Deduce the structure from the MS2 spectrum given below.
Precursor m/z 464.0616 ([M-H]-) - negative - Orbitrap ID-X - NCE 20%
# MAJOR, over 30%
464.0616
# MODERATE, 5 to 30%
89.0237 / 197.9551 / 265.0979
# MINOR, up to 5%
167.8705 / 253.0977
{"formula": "C23H20BrN3O3", "smiles": "O=C(NCc1ccc(NC(=O)c2cc3c([nH]c2=O)CCC3)cc1)c1ccc(Br)cc1"}
